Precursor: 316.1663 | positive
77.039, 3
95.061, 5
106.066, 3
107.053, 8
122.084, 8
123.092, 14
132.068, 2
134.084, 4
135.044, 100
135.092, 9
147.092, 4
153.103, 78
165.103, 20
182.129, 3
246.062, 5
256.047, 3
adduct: [M+H]+
formula: C17H21N3O3
fragments: 165.103 C9H13N2O+; 153.103 C8H13N2O+; 135.092 C8H11N2+; 135.044 C8H7O2+; 123.092 C7H11N2+
diagnostic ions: 77.039 = phenyl
smiles: Cc1ccc(O)c(C(=O)NCC2CCOC2c2ccnn2C)c1
instrument: Bruker timsTOF Pro 2
collision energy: 40 eV
ccs: 170.6
